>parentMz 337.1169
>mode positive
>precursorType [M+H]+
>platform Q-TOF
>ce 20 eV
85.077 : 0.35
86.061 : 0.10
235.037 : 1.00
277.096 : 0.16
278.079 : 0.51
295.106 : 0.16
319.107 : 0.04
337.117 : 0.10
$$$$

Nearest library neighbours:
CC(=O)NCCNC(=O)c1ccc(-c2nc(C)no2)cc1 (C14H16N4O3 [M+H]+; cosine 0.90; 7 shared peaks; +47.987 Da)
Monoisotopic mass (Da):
336.1086
Formulas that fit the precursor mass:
C14H17ClN6O2 (-1.6 ppm), C17H15F3N2O2 (+3.2 ppm), C7H22ClFN8S2 (+4.4 ppm), C9H19F3N4O4S (+5.1 ppm), C14H16N4O6 (+7.9 ppm); 81 CHNOPSFCl formulas within 10 ppm
So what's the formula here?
C17H15F3N2O2
Assigned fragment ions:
278.079 C15H11F3NO+, 235.037 C13H6F3O+, 85.077 C4H9N2+
Predicted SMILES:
CC(=O)NCCNC(=O)c1ccc(-c2cc(F)c(F)c(F)c2)cc1
